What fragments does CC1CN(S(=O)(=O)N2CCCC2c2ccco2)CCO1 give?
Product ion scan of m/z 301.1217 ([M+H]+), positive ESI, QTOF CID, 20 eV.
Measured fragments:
233.096  100
121.065  59
98.061  49
103.055  10
164.038  9
93.071  9
181.065  8
301.123  6
72.082  5
169.134  4
136.076  4
91.055  3
117.025  2
